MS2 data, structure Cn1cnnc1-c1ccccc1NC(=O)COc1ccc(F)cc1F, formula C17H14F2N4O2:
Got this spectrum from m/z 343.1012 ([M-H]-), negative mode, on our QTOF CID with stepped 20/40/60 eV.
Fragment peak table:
strong (>30%): 129.016 [C6H3F2O-] 295.100 [C16H12FN4O-]
medium (5-30%): 343.101 [C17H13F2N4O2-] 323.094 [C17H12FN4O2-] 267.105 [C15H12FN4-] 89.003 [C6HO-] 109.010 [C6H2FO-]
weak (<5%): 139.019
